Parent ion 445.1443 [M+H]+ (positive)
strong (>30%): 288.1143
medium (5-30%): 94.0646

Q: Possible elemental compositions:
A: C22H22ClFN4O3 (+1.3 ppm), C13H26FN6O6PS (+3.2 ppm), C14H21ClN10O5 (-3.3 ppm), C22H25ClN4O2S (-3.7 ppm), C16H24ClF3N4O5 (-3.8 ppm); 136 CHNOPSFCl formulas within 5 ppm
Q: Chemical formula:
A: C22H22ClFN4O3
Q: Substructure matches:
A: methoxy, urea, benzene ring, piperidine, aryl fluoride, aryl chloride
Q: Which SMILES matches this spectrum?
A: COc1ccc(Cl)cc1NC(=O)N1CCCC(c2nnc(Cc3ccc(F)cc3)o2)C1
Q: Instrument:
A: Orbitrap ID-X
Q: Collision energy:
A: 30% (normalized)
